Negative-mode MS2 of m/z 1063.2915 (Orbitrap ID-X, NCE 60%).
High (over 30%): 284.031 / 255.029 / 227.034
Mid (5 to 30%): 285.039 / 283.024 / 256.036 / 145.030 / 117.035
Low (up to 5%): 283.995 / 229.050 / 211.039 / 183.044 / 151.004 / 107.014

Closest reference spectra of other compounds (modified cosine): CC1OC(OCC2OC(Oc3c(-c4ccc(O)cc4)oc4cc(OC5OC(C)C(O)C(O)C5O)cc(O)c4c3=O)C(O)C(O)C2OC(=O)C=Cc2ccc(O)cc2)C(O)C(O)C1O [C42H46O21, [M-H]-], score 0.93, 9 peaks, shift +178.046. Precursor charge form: [M-H]-. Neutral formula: C48H56O27. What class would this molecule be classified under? Flavonoid glycosides. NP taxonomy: Shikimates and Phenylpropanoids / Flavonoids. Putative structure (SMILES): CC1OC(OC2C(Oc3c(-c4ccc(O)cc4)oc4cc(OC5OC(CO)C(O)C(OC6OC(CO)C(O)C(O)C6O)C5OC(=O)C=Cc5ccc(O)cc5)cc(O)c4c3=O)OC(CO)C(O)C2O)C(O)C(O)C1O. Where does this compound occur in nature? Allium ursinum.
